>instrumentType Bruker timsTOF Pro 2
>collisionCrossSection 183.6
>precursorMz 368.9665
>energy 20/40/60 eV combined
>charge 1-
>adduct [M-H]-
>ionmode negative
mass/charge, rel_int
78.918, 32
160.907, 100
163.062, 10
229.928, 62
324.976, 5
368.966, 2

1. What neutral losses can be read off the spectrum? CO2 (carbon dioxide) to 324.976
2. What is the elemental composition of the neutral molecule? C12H11BrN4O3S
3. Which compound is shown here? 7-(3-bromothiophene-2-carbonyl)-3-methyl-5H,6H,7H,8H-[1,2,4]triazolo[4,3-a]pyrazine-6-carboxylic acid
4. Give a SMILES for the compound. Cc1nnc2n1CC(C(=O)O)N(C(=O)c1sccc1Br)C2
